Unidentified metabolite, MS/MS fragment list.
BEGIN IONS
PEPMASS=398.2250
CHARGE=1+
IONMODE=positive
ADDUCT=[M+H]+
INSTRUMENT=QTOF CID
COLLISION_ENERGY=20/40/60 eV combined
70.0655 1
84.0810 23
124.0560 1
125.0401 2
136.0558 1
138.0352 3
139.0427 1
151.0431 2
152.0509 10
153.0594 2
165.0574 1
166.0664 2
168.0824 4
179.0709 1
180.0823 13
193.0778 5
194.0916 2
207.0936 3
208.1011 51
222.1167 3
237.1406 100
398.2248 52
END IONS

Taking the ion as [M+H]+, the neutral mass is 398.2250 - 1.0073 = 397.2177 Da.
Taking C23H28FN3O2 from the 54 candidates at 10 ppm (+2.9 ppm error, RDBE 11).
Proposed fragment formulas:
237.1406 C13H18FN2O+, loss of C10H11NO
222.1167 C12H15FN2O+, loss of C11H14NO
208.1011 C11H13FN2O+, loss of C12H16NO
207.0936 C11H12FN2O+, loss of C12H17NO
193.0778 C10H10FN2O+, loss of C13H19NO
180.0823 C10H11FNO+, loss of C13H18N2O
168.0824 C9H11FNO+, loss of C14H18N2O
152.0509 C8H7FNO+, loss of C15H22N2O
84.0810 C5H10N+, loss of C18H19FN2O2
Spectrum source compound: COc1cc(F)ccc1N1CCN(C(C)C(=O)N2CCc3ccccc3C2)CC1, C23H28FN3O2.
